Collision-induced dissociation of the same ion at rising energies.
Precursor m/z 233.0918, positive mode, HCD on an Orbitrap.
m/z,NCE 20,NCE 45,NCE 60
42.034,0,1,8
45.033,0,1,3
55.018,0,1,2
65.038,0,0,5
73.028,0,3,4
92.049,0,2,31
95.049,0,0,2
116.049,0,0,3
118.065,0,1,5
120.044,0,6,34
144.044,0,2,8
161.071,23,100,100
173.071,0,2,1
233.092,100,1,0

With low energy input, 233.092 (C12H13N2O3+) is the prominent product ion; with high energy input, 161.071 (C9H9N2O+) is.
1. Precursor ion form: [M+H]+
2. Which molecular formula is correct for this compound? C12H12N2O3
3. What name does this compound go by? 3-(2-METHYL-4-OXO-4H-QUINAZOLIN-3-YL)-PROPIONIC ACID
4. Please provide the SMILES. Cc1nc2ccccc2c(=O)n1CCC(=O)O
